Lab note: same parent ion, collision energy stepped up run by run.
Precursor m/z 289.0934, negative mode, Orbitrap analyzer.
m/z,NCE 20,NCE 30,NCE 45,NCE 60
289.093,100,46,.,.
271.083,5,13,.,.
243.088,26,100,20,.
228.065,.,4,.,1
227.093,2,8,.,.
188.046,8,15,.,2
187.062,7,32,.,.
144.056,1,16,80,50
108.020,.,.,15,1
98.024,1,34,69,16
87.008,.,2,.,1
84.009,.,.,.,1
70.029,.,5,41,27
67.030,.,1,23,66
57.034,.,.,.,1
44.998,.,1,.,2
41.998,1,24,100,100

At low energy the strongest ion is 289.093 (C13H13N4O4-), but at high energy 41.998 (CNO-) outgrows it.
1. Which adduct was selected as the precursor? [M-H]-
2. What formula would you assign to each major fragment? 271.083 C13H11N4O3-; 243.088 C12H11N4O2-; 187.062 C9H7N4O-; 144.056 C8H6N3-; 98.024 C4H4NO2-; 70.029 C3H4NO-; 67.030 C3H3N2-; 41.998 CNO-
3. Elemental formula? C13H14N4O4
4. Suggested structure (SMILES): CC(O)(CNC(=O)c1ccc(-n2ccnc2)nc1)C(=O)O
